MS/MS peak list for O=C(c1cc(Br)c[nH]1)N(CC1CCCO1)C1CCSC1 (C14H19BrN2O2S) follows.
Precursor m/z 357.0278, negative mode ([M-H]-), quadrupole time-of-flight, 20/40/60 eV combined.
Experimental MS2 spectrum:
m/z 78.9188 = 83, 107.0513 = 30, 143.9451 = 427, 144.0437 = 28, 238.9812 = 97, 271.0094 = 369, 294.0384 = 21, 323.0390 = 1000, 324.0477 = 56, 357.0274 = 876.
Collision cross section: 176.4
